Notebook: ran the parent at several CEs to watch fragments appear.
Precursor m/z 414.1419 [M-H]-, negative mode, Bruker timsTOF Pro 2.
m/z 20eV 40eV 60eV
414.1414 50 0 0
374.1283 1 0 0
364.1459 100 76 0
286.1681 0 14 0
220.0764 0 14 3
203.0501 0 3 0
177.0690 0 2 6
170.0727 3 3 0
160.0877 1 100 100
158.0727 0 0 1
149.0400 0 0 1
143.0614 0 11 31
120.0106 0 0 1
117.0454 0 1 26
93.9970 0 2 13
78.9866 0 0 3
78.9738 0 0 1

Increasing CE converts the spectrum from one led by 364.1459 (C16H22N5O3S-) to one led by 160.0877 (C9H10N3-).
formula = C17H23F2N5O3S
smiles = C1CN(S(C)(=O)=O)CCN1CC(=O)NC(C)c1nc2ccccc2n1C(F)F
